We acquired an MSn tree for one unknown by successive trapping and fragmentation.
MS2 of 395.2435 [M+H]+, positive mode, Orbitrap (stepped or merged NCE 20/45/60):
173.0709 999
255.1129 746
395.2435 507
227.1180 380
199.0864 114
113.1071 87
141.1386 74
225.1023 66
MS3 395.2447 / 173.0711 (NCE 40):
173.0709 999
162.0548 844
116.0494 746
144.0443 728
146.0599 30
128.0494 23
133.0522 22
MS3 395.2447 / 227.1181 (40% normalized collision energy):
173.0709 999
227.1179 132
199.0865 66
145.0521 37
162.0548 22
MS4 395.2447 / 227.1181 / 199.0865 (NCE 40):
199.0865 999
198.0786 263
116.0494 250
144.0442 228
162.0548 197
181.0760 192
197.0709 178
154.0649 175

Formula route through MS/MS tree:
C23H31N4O2+, minus C13H22N2O gives C10H9N2O+
C23H31N4O2+, minus C9H16N2O gives C14H15N2O+, minus C2H4 gives C12H11N2O+
Q: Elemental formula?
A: C23H30N4O2
Q: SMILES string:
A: O=C(C1CCN(c2ccc3cccc(O)c3n2)CC1)N1CCC(N2CCCC2)C1
